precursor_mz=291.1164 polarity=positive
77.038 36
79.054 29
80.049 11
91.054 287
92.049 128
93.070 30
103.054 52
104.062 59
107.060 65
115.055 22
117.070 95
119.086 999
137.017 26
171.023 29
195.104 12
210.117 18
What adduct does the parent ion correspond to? [M+H]+. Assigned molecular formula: C15H18N2O2S. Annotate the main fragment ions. 119.086 C9H11+, 117.070 C9H9+, 107.060 C6H7N2+, 104.062 C8H8+, 92.049 C6H6N+. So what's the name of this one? 2,3,4-trimethyl-N-[(pyridin-2-yl)methyl]benzene-1-sulfonamide. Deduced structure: c1ccc(CNS(=O)(=O)c2ccc(C)c(C)c2C)nc1. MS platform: Bruker timsTOF Pro 2. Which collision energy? 40 eV. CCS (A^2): 167.7.
